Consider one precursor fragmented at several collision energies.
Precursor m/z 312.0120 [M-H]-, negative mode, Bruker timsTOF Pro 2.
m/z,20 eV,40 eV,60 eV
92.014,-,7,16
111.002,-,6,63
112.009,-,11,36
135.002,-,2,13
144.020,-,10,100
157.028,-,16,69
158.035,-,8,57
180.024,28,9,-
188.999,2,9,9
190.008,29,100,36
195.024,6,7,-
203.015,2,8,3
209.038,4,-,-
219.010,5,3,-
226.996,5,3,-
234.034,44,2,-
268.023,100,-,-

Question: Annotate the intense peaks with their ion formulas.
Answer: 268.023 C10H10N3O2S2-; 135.002 C6H3N2S-; 111.002 C4H3N2S-
Question: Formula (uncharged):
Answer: C11H11N3O4S2
Question: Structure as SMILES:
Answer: COCc1nc(C(=O)NCc2nc(C(=O)O)cs2)cs1
